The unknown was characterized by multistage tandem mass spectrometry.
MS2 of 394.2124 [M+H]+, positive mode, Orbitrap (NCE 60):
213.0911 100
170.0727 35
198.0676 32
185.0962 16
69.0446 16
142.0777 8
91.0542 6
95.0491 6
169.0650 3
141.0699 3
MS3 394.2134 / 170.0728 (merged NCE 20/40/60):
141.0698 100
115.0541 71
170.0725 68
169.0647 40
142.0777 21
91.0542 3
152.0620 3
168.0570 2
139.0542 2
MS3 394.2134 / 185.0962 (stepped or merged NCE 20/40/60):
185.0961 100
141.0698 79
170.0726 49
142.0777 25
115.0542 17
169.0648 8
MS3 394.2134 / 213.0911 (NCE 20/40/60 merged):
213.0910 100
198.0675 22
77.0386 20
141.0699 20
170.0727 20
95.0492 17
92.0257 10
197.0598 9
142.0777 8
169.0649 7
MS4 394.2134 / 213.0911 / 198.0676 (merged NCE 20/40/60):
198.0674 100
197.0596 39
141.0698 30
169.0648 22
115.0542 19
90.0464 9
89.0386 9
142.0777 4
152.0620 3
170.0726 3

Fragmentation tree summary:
C23H28N3O3+, minus C11H18N3O2 gives C12H10O+
C23H28N3O3+, minus C10H15N3O2 gives C13H13O+
C23H28N3O3+, minus C9H15N3O gives C14H13O2+, minus CH3 gives C13H10O2+
1. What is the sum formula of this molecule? C23H27N3O3
2. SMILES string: COc1ccccc1Oc1ccc(CNC2CC(Cn3ccnc3)CC2O)cc1
